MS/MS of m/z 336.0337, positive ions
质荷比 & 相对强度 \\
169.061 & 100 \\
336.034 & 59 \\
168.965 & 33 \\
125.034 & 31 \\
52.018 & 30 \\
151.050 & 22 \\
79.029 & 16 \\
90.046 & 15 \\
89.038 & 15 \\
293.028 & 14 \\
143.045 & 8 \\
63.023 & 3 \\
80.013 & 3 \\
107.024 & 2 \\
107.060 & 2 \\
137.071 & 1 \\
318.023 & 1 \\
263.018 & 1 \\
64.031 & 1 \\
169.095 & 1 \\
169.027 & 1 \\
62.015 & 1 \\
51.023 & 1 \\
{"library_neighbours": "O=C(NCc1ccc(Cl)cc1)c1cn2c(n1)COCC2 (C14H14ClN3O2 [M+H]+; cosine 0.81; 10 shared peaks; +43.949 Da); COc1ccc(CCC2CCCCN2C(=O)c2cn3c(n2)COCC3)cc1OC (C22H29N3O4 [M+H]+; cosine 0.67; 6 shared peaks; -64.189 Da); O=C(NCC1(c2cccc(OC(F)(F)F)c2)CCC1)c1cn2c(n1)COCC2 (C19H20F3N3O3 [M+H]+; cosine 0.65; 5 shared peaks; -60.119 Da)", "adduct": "[M+H]+", "formula": "C14H14BrN3O2", "name": "N-[(3-BROMOPHENYL)METHYL]-5H,6H,8H-IMIDAZO[2,1-C][1,4]OXAZINE-2-CARBOXAMIDE", "smiles": "c1(C(=O)NCc2cccc(Br)c2)cn2c(n1)COCC2", "instrument": "Orbitrap ID-X, MSn scans merged into one pseudo-MS2", "collision_energy": "stepped or merged NCE 20/30/40/60"}
